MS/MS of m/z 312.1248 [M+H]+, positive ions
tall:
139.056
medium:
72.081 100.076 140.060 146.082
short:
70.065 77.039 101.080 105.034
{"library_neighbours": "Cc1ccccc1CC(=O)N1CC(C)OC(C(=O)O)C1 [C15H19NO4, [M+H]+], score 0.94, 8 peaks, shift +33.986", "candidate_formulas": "C9H22N5O3PS (-1.8 ppm), C15H18FNO5 (+2.0 ppm), C16H14FN5O (-2.3 ppm), C10H18F5NO4 (+6.2 ppm), C16H19F2NOS (+6.4 ppm); 38 CHNOPSFCl formulas within 10 ppm", "formula": "C15H18FNO5", "diagnostic_ions": "100.076 = methylene-morpholinium, 77.039 = phenyl", "rdbe": "7", "smiles": "COc1ccc(CC(=O)N2CC(C)OC(C(=O)O)C2)cc1F", "instrument": "Bruker timsTOF Pro 2", "collision_energy": "40 eV", "ccs": "169.3"}
